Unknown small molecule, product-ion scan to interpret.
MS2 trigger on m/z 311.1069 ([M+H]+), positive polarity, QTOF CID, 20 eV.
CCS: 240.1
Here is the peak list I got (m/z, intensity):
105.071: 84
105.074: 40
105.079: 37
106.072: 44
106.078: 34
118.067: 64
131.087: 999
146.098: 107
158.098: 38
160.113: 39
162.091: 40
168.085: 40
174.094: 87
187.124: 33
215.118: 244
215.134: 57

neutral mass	310.0987
precursor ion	C14H19N2O4S+
fragments	106.078 C8H10+; 105.071 C8H9+
formula	C14H18N2O4S
rdbe	7
groups	methoxy, aniline nitrogen, sulfonamide, benzene ring
smiles	COCc1ccccc1CS(=O)(=O)Nc1onc(C)c1C
name	N-(3,4-dimethyl-1,2-oxazol-5-yl)-1-[2-(methoxymethyl)phenyl]methanesulfonamide
